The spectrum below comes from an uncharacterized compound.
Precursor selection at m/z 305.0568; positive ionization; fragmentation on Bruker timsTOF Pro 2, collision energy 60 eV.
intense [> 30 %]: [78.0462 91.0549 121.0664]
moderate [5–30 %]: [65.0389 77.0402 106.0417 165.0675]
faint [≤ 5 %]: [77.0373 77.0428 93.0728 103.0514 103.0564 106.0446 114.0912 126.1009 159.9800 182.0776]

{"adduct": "[M+Na]+", "fragments": "121.0664 C8H9O+, 106.0417 C7H6O+, 91.0549 C7H7+, 78.0462 C6H6+, 77.0402 C6H5+, 65.0389 C5H5+", "diagnostic_ions": "91.0549 = benzyl/tropylium, 77.0402 = phenyl", "formula": "C12H14N2O4S", "smiles": "o1nc(NS(=O)(=O)Cc2cccc(OC)c2)cc1C"}
